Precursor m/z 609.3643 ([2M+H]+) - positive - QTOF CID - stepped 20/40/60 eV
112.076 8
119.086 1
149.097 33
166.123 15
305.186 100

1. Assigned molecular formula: C17H24N2O3
2. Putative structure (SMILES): COc1ccc(C)cc1CCNC(=O)C1CC(C)CC(=O)N1
